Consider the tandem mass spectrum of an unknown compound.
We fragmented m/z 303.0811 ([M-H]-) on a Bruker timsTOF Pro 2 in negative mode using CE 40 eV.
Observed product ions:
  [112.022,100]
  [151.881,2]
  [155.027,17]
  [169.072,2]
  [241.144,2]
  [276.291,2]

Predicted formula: C15H16N2O3S. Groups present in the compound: carboxylic acid; amide; benzene ring; thiazole. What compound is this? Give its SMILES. Cc1nc(C(=O)NCC(C(=O)O)c2ccccc2)c(C)s1.
